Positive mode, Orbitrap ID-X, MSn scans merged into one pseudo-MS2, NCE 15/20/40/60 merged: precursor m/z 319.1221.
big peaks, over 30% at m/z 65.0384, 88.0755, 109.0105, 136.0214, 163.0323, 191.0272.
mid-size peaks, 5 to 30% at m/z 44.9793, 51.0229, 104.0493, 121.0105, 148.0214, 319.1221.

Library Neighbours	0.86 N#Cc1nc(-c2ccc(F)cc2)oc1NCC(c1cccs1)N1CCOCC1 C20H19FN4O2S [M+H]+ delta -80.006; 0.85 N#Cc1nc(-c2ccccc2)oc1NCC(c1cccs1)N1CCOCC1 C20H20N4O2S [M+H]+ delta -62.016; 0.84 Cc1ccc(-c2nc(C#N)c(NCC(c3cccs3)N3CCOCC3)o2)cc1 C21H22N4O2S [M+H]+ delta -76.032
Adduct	[M+H]+
Neutral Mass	318.1150
Formula	C15H18N4O2S
Precursor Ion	C15H19N4O2S+
Fragments	163.0323 C8H7N2S+; 148.0214 C8H6NS+; 136.0214 C7H6NS+; 121.0105 C7H5S+; 109.0105 C6H5S+; 88.0755 C4H10NO+; 51.0229 C4H3+
Groups	tertiary amine; nitrile; morpholine; thiophene
Smiles	Cc1nc(C#N)c(NCC(c2cccs2)N2CCOCC2)o1
